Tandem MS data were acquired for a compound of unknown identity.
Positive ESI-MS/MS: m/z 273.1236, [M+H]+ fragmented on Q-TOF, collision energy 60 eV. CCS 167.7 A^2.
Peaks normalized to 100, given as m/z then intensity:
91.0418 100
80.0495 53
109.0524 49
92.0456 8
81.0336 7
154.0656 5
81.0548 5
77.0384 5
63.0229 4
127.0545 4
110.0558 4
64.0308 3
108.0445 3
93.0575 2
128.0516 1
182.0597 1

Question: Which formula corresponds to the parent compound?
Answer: C15H16N2O3
Question: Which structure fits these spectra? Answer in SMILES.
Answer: CCOc1cccc(COc2ccc(C(N)=O)cc2)n1
